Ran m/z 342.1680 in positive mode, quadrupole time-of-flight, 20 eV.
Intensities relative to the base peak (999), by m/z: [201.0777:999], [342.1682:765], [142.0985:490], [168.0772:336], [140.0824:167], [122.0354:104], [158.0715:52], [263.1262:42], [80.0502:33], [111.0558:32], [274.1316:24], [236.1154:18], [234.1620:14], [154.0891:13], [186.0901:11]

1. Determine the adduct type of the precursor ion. [M+H]+
2. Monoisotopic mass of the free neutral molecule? 341.1600
3. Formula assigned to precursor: C16H20N7O2+
4. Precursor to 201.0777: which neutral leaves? C6H11N3O
5. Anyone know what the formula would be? C16H19N7O2
6. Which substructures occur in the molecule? urea, pyridine, piperazine, pyrazole
7. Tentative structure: O=C(Nc1ccn(Cc2ccncc2)n1)N1CCN2C(=O)NCC2C1
